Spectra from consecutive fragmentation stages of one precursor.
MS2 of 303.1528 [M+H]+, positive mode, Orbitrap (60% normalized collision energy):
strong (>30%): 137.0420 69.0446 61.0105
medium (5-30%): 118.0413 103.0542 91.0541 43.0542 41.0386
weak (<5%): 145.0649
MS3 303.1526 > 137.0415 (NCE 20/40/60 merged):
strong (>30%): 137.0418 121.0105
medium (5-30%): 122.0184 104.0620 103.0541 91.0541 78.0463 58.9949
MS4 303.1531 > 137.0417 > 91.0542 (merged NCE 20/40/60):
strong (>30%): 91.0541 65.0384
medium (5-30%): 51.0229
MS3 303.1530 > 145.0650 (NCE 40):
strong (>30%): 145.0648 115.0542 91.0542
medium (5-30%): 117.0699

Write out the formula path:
C17H23N2OS+ -(C9H14N2O)-> C8H9S+ -(CH2S)-> C7H7+
C17H23N2OS+ -(C7H14N2S)-> C10H9O+
Question: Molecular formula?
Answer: C17H22N2OS
Question: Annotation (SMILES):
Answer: CCCCCOc1ccccc1C(=CSC)n1ccnc1
Question: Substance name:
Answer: Neticonazole
